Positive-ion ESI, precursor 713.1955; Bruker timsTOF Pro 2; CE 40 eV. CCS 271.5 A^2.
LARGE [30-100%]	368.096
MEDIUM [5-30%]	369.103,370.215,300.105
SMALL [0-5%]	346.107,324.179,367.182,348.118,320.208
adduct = [2M+Na]+
formula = C18H19NO4S
fragments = 300.105 C17H18NO2S+
name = 3-(4-cyclopropylbenzenesulfonamido)-2-phenylpropanoic acid
smiles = O=C(O)C(CNS(=O)(=O)c1ccc(C2CC2)cc1)c1ccccc1
